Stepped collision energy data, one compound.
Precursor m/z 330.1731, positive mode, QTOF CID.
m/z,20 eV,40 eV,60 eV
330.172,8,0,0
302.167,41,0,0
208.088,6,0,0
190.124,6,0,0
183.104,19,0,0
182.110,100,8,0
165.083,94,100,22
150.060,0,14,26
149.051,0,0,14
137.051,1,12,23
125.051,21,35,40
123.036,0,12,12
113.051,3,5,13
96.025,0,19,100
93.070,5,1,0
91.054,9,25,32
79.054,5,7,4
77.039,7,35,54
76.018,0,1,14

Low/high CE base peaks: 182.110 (C9H13FN3+) / 96.025 (C5H3FN+).
- Which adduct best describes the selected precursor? [M+H]+
- Major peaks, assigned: 302.167 C17H21FN3O+; 182.110 C9H13FN3+; 165.083 C9H10FN2+; 150.060 C8H7FN2+; 149.051 C8H6FN2+; 137.051 C7H6FN2+; 125.051 C6H6FN2+; 123.036 C6H4FN2+
- Neutral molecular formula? C17H20FN5O
- Proposed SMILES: C#CCCC1(CCC(=O)NC2CCN(c3ncccc3F)C2)N=N1
- Best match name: 3-[3-(but-3-yn-1-yl)-3H-diazirin-3-yl]-N-[1-(3-fluoropyridin-2-yl)pyrrolidin-3-yl]propanamide
